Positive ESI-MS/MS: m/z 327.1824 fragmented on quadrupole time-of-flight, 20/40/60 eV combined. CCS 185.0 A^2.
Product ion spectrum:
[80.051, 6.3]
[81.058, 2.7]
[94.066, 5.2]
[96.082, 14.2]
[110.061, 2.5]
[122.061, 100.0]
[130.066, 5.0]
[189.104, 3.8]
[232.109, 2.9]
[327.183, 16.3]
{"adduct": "[M+H]+", "neutral_mass": "326.1743", "precursor_ion": "C18H23N4O2+", "fragments": "189.104 C11H13N2O+, 130.066 C9H8N+, 122.061 C7H8NO+, 96.082 C6H10N+, 94.066 C6H8N+, 80.051 C5H6N+", "formula": "C18H22N4O2", "rdbe": "10", "groups": "amide, lactam, pyridine", "smiles": "Cc1ccn(C)c1C(=O)NCC1CC(=O)N(C)C1c1ccncc1"}
